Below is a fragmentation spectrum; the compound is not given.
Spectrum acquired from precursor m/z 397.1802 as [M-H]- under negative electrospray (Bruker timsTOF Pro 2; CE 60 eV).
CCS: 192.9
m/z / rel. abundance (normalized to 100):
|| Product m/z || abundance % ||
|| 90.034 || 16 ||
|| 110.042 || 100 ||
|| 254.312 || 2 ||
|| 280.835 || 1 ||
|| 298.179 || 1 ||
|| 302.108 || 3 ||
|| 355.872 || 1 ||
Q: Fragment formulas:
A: 110.042 C6H5FN-, 90.034 C6H4N-
Q: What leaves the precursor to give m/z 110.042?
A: C14H17N5O2
Q: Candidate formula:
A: C20H23FN6O2
Q: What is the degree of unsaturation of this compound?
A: 12
Q: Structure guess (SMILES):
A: Cc1c(-c2cc(CN3CCC(NC(=O)Nc4ccc(F)cc4)C3)on2)cnn1C
Q: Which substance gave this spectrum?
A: 3-(1-{[3-(1,5-dimethyl-1H-pyrazol-4-yl)-1,2-oxazol-5-yl]methyl}pyrrolidin-3-yl)-1-(4-fluorophenyl)urea
